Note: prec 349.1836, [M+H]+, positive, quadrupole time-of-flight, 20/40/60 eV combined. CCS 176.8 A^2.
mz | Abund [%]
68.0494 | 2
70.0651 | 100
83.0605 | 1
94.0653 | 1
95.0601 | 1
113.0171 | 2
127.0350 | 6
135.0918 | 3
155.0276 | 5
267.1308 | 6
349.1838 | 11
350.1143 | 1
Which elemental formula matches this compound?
C18H22F2N4O
Elucidated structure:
CC(CNC(=O)N1CCCC1c1cnn(C)c1)c1ccc(F)cc1F
